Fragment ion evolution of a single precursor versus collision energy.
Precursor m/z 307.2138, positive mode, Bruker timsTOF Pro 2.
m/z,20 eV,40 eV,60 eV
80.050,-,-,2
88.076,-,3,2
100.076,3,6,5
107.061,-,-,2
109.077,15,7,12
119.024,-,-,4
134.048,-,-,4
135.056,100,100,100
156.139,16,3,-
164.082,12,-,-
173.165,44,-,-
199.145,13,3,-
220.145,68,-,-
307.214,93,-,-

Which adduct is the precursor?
[M+H]+
Assigned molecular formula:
C16H26N4O2
Translate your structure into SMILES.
Cc1cc(NC(=O)NCC(C(C)C)N2CCOCC2)ccn1
Compound:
1-[3-methyl-2-(morpholin-4-yl)butyl]-3-(2-methylpyridin-4-yl)urea
